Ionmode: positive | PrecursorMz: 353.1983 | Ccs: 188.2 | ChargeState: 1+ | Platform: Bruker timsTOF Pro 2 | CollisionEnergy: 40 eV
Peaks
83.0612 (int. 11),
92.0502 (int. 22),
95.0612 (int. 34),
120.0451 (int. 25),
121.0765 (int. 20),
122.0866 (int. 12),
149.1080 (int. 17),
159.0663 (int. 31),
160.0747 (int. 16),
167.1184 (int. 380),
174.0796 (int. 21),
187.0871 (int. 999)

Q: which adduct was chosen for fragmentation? [M+H]+
What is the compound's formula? C20H24N4O2
Connectivity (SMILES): Cn1nccc1C1OCCCC1CNc1ccc2nc(C3CC3)oc2c1
Exam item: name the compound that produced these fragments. 2-cyclopropyl-N-{[(2R,3S)-2-(1-methyl-1H-pyrazol-5-yl)oxan-3-yl]methyl}-1,3-benzoxazol-6-amine
